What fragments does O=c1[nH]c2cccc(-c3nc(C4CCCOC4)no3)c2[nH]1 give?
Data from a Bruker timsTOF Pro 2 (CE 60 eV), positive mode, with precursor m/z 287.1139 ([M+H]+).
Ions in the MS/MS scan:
78.034(13)|105.045(100)|106.028(3)|133.040(17)|161.035(7)
Collision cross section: 160.7
